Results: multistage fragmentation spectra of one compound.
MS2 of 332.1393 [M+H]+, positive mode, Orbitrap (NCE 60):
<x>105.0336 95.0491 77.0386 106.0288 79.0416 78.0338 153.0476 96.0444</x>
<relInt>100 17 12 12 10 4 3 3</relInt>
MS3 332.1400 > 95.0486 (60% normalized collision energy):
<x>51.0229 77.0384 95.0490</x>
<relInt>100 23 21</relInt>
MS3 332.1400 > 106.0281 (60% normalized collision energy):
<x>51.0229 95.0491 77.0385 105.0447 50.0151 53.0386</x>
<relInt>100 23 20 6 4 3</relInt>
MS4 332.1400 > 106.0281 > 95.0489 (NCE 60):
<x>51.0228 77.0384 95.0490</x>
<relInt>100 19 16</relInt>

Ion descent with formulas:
C20H18N3O2+ -(C14H14N2O)-> C6H4NO+
FORMULA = C20H17N3O2
SMILES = Cc1cc(NC(=O)c2ccncc2)ccc1NC(=O)c1ccccc1
NAME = N-[4-(benzoylamino)-3-methylphenyl]isonicotinamide
